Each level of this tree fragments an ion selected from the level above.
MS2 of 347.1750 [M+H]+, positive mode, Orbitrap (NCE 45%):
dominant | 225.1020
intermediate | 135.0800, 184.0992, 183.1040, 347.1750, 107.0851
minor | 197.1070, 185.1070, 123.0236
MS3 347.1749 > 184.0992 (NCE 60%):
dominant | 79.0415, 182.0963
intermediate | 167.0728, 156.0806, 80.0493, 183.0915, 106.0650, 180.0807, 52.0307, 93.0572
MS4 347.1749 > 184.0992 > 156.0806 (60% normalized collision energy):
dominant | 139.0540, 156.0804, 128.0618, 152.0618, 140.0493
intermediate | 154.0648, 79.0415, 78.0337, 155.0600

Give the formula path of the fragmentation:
C22H23N2O2+ -(C10H11O2)-> C12H12N2+ -(CH2N)-> C11H10N+
Q: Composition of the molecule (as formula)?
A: C22H22N2O2
Q: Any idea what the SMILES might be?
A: c1(C)cc(OCC(=O)Nc2ccc(Cc3ccncc3)cc2)ccc1C
